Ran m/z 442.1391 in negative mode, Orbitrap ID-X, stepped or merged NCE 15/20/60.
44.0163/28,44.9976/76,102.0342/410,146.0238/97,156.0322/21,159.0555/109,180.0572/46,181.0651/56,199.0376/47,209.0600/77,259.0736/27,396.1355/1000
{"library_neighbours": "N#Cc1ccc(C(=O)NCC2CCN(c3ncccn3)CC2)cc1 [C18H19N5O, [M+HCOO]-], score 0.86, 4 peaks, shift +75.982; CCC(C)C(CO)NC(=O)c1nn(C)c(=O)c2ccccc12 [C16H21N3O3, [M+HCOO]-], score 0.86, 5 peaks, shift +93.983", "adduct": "[M+HCOO]-", "formula": "C24H19N3O3", "smiles": "c1ccc(C(=O)NCc2nn(C)c(=O)c3ccccc23)c(C(=O)c2ccccc2)c1"}
